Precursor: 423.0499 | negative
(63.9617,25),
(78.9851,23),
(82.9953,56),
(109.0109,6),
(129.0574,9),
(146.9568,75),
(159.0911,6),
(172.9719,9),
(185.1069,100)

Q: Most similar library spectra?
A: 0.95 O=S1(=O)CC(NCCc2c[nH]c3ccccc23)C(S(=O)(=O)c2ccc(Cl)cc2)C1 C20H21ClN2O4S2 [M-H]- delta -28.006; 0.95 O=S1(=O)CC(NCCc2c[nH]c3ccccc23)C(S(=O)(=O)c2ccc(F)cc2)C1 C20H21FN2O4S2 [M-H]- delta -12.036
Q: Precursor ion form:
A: [M-H]-
Q: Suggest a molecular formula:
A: C18H20N2O4S3
Q: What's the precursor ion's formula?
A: C18H19N2O4S3-
Q: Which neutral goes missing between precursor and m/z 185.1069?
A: C6H6O4S3
Q: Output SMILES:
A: O=S1(=O)CC(NCCc2c[nH]c3ccccc23)C(S(=O)(=O)c2cccs2)C1
Q: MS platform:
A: Orbitrap ID-X
Q: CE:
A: NCE 20/30/60 merged
